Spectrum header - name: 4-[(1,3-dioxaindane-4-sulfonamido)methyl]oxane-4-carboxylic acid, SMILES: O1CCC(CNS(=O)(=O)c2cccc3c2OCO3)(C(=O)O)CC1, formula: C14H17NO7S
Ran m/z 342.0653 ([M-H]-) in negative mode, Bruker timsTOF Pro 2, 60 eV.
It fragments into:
TALL [30-100%]: 200.0018,123.0082,109.0287,108.0204,77.9645. MEDIUM [5-30%]: 172.9924,171.9805,134.0239,122.0240,108.0449,107.0367,107.0131,95.0129,91.0181,79.0178. SHORT [0-5%]: 136.0412,79.9800.
Collision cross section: 179.6
